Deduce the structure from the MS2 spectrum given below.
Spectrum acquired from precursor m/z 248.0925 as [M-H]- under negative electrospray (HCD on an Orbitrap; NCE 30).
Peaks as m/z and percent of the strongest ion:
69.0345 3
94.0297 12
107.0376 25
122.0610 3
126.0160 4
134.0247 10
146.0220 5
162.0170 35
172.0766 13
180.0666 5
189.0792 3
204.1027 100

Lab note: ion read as [M-H]-, so M = 248.0925 + 1.0073 = 249.0998 Da.
A 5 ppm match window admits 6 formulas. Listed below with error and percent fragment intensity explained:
C11H17F2NOS -0.5 ppm, 23%
C13H15NO4 -1.3 ppm, 80%
C8H16ClN5O2 +2.1 ppm, 22%
C7H16N5O3P +2.8 ppm, 29%
Fragment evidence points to C13H15NO4; deviation -1.3 ppm, 7 rings plus double bonds.
Given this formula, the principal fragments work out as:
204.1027 C12H14NO2-, loss of carbon dioxide (CO2)
172.0766 C11H10NO-, loss of C2H4O3
134.0247 C7H4NO2-, loss of C6H10O2
107.0376 C6H5NO-, loss of C7H9O3
94.0297 C5H4NO-, loss of C8H10O3
Bond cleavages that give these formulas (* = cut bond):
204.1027 *C1CCC(=O)N(c2ccccc2OC)C1
172.0766 *c1ccccc1N1CC(*)CCC1=O
94.0297 *C1CCC(=O)N(*)C1
The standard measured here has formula C13H15NO4 and structure OC(=O)C1CCC(=O)N(c2ccccc2OC)C1.
